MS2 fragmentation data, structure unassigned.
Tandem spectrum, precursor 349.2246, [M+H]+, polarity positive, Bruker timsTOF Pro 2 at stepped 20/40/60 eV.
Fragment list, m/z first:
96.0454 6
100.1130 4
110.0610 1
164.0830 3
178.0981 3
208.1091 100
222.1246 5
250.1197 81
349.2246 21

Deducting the [M+H]+ adduct from the precursor gives 349.2246 - 1.0073 = 348.2173 Da.
20 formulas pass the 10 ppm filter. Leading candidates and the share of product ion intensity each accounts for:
C15H29FN4O4 +0.1 ppm, 100%
C16H33N2O4P -1.4 ppm, 100%
C18H28N4O3 +3.4 ppm, 100%
Fragment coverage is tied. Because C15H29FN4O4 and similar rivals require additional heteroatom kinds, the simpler C18H28N4O3 is chosen (+3.4 ppm; RDBE 7).
Candidate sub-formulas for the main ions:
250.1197 C12H16N3O3+, loss of C6H13N
222.1246 C11H16N3O2+, loss of C7H13NO
208.1091 C10H14N3O2+, loss of C8H15NO
164.0830 C8H10N3O+, loss of C10H19NO2
100.1130 C6H14N+, loss of C12H15N3O3
96.0454 C5H6NO+, loss of C13H23N3O2
The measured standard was 5-[3-(2,2-dimethylpyrrolidin-1-yl)-3-oxopropyl]-6-methyl-2-(morpholin-4-yl)-3,4-dihydropyrimidin-4-one (C18H28N4O3), SMILES Cc1nc(N2CCOCC2)[nH]c(=O)c1CCC(=O)N1CCCC1(C)C.
